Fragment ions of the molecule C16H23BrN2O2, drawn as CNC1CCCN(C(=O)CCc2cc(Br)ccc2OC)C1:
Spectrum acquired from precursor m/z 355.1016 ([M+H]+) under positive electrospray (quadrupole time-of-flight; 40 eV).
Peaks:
mz_array = [84.0820, 168.9655, 197.9679, 198.9759, 212.9915, 324.0604]
intensity_array = [100, 8, 3, 58, 25, 9]
ann = ["C5H10N+", "C7H6Br+", "C8H7BrO+", "C8H8BrO+", "C9H10BrO+", "C15H19BrNO2+"]
